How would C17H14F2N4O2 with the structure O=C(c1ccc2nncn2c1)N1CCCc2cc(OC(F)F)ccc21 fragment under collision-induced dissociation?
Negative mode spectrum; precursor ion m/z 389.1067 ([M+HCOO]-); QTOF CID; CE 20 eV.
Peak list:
+++ (above 30% of base peak): 198.073 / 345.117. ++ (5-30%): 134.036 / 148.049 / 343.098.
CCS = 189.2
